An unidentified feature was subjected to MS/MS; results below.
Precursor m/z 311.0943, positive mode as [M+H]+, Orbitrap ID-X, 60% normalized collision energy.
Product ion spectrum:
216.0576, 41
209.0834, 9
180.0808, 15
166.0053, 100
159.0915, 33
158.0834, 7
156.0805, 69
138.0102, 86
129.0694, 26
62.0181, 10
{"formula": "C18H15ClN2O", "smiles": "O=C(Nc1ccccc1Cl)C(c1ccccc1)n1cccc1"}
